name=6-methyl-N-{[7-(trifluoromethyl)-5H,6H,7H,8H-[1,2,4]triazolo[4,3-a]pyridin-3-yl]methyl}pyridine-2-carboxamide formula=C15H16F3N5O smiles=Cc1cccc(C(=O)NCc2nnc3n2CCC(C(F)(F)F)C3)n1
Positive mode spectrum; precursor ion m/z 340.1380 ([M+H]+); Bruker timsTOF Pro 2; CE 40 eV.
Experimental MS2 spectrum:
w, 0-5% | 150.0529 130.0467
m, 5-30% | 120.0451 [C7H6NO+] 149.0719 [C8H9N2O+] 192.0756 [C7H9F3N3+] 247.0801 [C9H10F3N4O+] 340.1378 [C15H17F3N5O+] 94.0656 [C6H8N+]
s, 30-100% | 204.0750 [C8H9F3N3+] 92.0502
CCS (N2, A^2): 177.4
